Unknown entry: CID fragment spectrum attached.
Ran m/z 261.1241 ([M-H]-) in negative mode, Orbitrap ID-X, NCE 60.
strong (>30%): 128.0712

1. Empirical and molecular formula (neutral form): C14H18N2O3
2. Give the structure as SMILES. Cc1cccc(NC(=O)N2CCCC(C(=O)O)C2)c1
